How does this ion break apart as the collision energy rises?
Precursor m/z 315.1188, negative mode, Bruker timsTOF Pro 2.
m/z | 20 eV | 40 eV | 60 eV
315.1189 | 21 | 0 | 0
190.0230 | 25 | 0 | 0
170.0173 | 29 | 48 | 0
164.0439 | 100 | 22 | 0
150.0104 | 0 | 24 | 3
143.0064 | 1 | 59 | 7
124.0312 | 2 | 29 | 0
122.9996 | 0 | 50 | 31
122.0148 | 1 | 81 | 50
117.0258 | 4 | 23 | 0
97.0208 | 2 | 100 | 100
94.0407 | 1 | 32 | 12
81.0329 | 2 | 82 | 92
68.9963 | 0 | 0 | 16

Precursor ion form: [M-H]-
Product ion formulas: 190.0230 C6H3F3N3O-, 170.0173 C6H2F2N3O-, 164.0439 C5H5F3N3-, 150.0104 C6HFN3O-, 124.0312 C5H3FN3-, 122.0148 C5HFN3-, 94.0407 C4H4N3-, 68.9963 CF3-
Determine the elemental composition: C12H15F3N6O
Structure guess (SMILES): n1(CC(F)(F)F)cc(NC(=O)Nc2c(C)nn(C)c2C)cn1
Substance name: 1-[1-(2,2,2-trifluoroethyl)-1H-pyrazol-4-yl]-3-(1,3,5-trimethyl-1H-pyrazol-4-yl)urea
